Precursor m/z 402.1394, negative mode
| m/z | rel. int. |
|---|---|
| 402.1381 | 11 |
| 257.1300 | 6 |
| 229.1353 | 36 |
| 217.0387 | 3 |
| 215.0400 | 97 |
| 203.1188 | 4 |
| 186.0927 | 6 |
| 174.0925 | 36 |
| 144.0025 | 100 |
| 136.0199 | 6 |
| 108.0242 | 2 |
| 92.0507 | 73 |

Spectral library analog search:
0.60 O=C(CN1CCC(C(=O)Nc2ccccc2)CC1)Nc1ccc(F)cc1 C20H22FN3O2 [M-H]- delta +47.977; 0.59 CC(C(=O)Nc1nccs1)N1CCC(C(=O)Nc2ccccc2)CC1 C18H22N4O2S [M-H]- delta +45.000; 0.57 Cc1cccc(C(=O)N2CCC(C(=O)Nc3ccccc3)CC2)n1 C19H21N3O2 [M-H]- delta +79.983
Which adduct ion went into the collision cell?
[M-H]-
Neutral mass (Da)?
403.1463
Possible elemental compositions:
C12H25ClF2N7O2P (+0.7 ppm), C21H23ClFN3O2 (+1.0 ppm), C25H17N5O (+8.3 ppm), C12H27Cl2N7O4 (-8.6 ppm); 126 CHNOPSFCl formulas within 10 ppm
Molecular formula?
C21H23ClFN3O2
Main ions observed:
215.0400 C9H9ClFN2O-; 144.0025 C6H4ClFN-; 92.0507 C6H6N-
Canonical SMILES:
CC(C(=O)Nc1ccc(F)cc1Cl)N1CCC(C(=O)Nc2ccccc2)CC1
Instrument:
Bruker timsTOF Pro 2
Energy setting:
40 eV
CCS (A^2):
195.1
